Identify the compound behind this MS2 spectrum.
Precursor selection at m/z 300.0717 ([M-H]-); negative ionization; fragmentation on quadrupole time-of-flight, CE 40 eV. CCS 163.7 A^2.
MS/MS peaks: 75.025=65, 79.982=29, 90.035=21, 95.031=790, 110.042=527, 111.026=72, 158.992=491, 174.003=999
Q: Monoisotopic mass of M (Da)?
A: 301.0784
Q: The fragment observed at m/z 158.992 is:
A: C6H4FO2S-
Q: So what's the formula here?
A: C13H16FNO4S
Q: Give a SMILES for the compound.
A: O=C(O)C1(NS(=O)(=O)c2cccc(F)c2)CCCCC1
Q: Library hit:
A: 1-(3-fluorobenzenesulfonamido)cyclohexane-1-carboxylic acid
